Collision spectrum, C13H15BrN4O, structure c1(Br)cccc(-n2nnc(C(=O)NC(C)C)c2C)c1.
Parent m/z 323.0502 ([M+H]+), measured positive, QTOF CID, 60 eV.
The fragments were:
mz:195.9767 ab:0.08,
mz:158.0600 ab:0.09,
mz:157.0529 ab:0.08,
mz:154.9497 ab:0.32,
mz:145.0767 ab:0.21,
mz:132.0689 ab:0.11,
mz:130.0656 ab:1.00,
mz:129.0582 ab:0.28,
mz:128.0499 ab:0.18,
mz:102.0470 ab:0.16
Ion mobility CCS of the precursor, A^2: 169.3
